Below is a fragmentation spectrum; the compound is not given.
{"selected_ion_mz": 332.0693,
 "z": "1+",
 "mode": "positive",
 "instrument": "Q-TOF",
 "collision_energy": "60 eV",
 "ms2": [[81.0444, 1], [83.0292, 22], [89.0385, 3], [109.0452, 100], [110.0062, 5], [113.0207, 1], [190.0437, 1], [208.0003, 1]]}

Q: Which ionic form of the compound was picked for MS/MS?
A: [M+H]+
Q: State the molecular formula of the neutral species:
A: C16H14FN3S2
Q: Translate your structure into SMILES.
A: Fc1ccc(CSc2nnc(-c3cccs3)n2C2CC2)cc1
